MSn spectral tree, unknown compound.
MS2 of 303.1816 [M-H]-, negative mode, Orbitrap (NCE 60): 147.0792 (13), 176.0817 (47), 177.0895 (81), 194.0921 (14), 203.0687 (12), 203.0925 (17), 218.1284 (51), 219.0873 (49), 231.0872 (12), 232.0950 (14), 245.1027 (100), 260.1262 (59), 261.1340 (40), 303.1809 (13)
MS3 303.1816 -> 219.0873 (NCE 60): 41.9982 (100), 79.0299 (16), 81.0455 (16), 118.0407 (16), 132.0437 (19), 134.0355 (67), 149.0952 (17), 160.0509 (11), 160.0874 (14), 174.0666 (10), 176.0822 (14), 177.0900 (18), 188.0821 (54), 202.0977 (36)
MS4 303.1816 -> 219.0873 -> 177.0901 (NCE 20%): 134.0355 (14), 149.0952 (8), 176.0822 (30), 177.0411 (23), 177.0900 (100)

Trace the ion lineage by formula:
C16H23N4O2- -(C6H12)-> C10H11N4O2- -(CNO)-> C9H11N3O-
Q: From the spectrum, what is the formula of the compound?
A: C16H24N4O2
Q: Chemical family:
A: Purines and purine derivatives
Q: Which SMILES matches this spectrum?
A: CCCn1c(=O)c2[nH]c(C3CCCC3)nc2n(CCC)c1=O
Q: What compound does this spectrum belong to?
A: 1,3-dipropyl-8-cyclopentylxanthine [dpcpx]
